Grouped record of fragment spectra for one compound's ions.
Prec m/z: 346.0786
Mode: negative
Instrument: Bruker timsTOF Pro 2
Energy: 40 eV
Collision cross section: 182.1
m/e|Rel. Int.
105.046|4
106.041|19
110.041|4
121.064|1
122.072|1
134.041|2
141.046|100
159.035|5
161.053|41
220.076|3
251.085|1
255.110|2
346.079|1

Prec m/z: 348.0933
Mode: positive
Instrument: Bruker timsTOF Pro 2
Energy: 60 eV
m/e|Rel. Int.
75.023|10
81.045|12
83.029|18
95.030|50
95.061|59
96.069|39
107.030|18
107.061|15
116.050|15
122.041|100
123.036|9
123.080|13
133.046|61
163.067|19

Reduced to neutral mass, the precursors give 347.0859 from 346.0786 as [M-H]-, 347.0860 from 348.0933 as [M+H]+.
{"formula": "C15H14FN5O2S", "fragments": "from the [M+H]+ precursor, 163.067 C9H8FN2+, 95.030 C6H4F+, 75.023 C6H3+", "smiles": "Cc1cc(C)nc(NS(=O)(=O)c2cnn(-c3ccccc3F)c2)n1"}
